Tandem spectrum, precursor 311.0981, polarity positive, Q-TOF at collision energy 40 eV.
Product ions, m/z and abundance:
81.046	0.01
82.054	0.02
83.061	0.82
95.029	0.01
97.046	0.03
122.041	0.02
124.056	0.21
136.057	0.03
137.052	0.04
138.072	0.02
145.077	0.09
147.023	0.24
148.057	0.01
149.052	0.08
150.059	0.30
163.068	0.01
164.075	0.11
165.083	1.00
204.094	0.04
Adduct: [M+H]+
Formula: C13H15FN4O2S
Smiles: CN1CCN(S(=O)(=O)c2cn(C)cn2)c2cc(F)ccc21
